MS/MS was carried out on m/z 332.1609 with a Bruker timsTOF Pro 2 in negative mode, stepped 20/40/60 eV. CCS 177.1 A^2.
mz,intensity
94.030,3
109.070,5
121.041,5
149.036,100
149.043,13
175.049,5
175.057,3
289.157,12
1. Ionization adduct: [M-H]-
2. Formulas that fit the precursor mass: C17H23N3O4 (-2.0 ppm), C17H26ClF2NO (+3.2 ppm), C13H19N9O2 (+6.0 ppm); 33 CHNOPSFCl formulas within 10 ppm
3. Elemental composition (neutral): C17H23N3O4
4. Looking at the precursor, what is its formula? C17H22N3O4-
5. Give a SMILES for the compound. CC1CCCCC1OCCNC(=O)Cn1c(=O)oc2cccnc21
